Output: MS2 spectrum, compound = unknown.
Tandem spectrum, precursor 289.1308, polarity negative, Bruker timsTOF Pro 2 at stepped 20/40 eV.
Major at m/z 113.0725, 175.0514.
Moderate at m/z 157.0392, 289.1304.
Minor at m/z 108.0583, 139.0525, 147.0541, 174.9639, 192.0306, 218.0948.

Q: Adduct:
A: [M-H]-
Q: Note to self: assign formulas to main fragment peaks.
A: 175.0514 C9H7N2O2-; 157.0392 C9H5N2O-; 113.0725 C5H9N2O-
Q: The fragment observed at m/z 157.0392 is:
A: C9H5N2O-
Q: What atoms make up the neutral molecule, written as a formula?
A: C14H18N4O3
Q: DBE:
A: 8
Q: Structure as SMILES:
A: NC(=O)c1cccc(CNC(=O)N2CCNC(=O)CC2)c1
